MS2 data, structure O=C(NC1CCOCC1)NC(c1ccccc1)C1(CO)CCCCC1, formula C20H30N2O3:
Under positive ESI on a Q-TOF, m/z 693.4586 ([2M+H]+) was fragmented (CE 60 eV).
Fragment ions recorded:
above 30% of base peak: 102.092 [C5H12NO+] 117.070 [C9H9+] 143.086 [C11H11+] 145.098 [C6H13N2O2+] 185.133 [C14H17+] | 5-30%: 85.065 [C5H9O+] 91.055 [C7H7+] 129.070 [C10H9+]
